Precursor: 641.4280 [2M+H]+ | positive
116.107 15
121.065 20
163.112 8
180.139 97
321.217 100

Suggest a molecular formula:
C18H28N2O3
Give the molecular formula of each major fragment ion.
321.217 C18H29N2O3+; 180.139 C11H18NO+; 163.112 C11H15O+; 121.065 C8H9O+; 116.107 C6H14NO+
Which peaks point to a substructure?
121.065 = methoxybenzyl
2D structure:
COc1ccc(CCC(C)NC(=O)NC2CCC(O)CC2)cc1
Give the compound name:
1-(4-hydroxycyclohexyl)-3-[4-(4-methoxyphenyl)butan-2-yl]urea
Instrument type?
Bruker timsTOF Pro 2
Collision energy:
40 eV
CCS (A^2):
260.9
